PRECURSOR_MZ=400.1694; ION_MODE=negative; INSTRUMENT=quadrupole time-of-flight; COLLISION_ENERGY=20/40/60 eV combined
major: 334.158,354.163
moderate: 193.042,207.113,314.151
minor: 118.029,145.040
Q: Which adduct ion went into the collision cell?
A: [M+HCOO]-
Q: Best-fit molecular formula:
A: C17H23F2N3O3
Q: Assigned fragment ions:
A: 354.163 C17H22F2N3O3-; 334.158 C17H21FN3O3-; 314.151 C17H20N3O3-; 193.042 C9H6FN2O2-; 145.040 C8H5N2O-
Q: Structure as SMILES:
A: c1nccc(CNC(=O)N2CCOC(C)(C3CC3)C2)c1OCC(F)F
